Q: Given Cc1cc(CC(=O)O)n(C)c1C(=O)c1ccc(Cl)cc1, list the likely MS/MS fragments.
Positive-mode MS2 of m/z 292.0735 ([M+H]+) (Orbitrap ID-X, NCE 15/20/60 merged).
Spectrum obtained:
292.0741: 0.098
139.0056: 0.243
138.9944: 1.000
136.0755: 0.033
129.0101: 0.202
111.0439: 0.022
110.9996: 0.029
108.0805: 0.239
